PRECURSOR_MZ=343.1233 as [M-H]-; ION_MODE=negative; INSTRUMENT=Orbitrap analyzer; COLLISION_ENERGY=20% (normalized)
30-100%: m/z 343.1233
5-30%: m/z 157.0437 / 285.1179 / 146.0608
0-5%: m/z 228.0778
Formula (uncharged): C17H20N4O2S. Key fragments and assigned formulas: 285.1179 C15H17N4S-; 146.0608 C9H8NO-. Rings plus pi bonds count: 10. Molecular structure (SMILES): CC(C)Cc1nnc(NC(=O)COc2cccc3c2ccn3C)s1.
